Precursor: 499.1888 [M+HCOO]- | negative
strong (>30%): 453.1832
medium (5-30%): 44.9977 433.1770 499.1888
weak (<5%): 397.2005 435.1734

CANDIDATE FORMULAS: C24H32ClFO5 (-3.6 ppm), C23H32F2N2OS2 (-4.0 ppm), C25H30N2O4S (-4.5 ppm); 103 CHNOPSFCl formulas within 5 ppm
FORMULA: C24H32ClFO5
SMILES: CC1(C)OC2CC3C4CCC5=CC(=O)CCC5(C)C4(F)C(O)CC3(C)C2(C(=O)CCl)O1
NAME: halcinonide
INSTRUMENT: Orbitrap ID-X, MSn scans merged into one pseudo-MS2
COLLISION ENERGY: stepped or merged NCE 15/20/40/60
